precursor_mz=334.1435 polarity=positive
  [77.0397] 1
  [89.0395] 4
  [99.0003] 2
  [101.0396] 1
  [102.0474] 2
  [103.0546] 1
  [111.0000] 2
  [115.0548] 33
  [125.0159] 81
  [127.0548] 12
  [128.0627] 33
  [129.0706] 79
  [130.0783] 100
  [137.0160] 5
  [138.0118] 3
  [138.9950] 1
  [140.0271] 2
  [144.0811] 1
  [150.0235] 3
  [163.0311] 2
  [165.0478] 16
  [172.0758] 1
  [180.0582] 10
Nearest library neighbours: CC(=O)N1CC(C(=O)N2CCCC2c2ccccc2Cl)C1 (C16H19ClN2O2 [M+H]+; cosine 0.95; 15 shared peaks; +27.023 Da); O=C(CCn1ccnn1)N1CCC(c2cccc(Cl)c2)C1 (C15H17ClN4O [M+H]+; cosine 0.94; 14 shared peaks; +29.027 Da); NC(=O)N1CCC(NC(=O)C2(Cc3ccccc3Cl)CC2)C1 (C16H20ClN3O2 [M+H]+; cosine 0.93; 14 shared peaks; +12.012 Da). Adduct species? [M+H]+. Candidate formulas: C16H20ClN5O (+1.8 ppm), C11H25F2N3O2S2 (+1.8 ppm), C14H24FN3OS2 (+5.2 ppm), C15H24ClNO5 (+5.8 ppm), C13H24ClN5OS (-8.4 ppm); 54 CHNOPSFCl formulas within 10 ppm. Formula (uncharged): C16H20ClN5O. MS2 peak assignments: 130.0783 C10H10+; 129.0706 C10H9+; 128.0627 C10H8+; 125.0159 C7H6Cl+; 115.0548 C9H7+. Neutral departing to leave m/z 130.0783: C6H11ClN5O. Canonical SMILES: CCn1cc(CNC(=O)N2CCCC2c2ccccc2Cl)nn1. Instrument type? Bruker timsTOF Pro 2. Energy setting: 60 eV. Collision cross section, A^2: 177.3.
